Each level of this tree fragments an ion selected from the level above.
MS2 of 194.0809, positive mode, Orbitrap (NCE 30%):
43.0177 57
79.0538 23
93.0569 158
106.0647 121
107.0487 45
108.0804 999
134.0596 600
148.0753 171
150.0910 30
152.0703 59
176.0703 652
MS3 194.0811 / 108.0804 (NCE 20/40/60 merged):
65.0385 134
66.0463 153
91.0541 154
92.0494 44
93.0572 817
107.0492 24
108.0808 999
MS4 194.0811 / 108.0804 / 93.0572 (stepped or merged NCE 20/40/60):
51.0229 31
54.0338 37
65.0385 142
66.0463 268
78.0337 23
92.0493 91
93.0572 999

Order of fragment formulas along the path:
C10H12NO3+, minus C3H2O3 gives C7H10N+, minus CH3 gives C6H7N+
{"adduct": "[M+H]+", "formula": "C10H11NO3", "smiles": "CC(=O)Nc1cccc(C(=O)O)c1C", "name": "3-ACETAMIDO-2-METHYLBENZOIC ACID"}
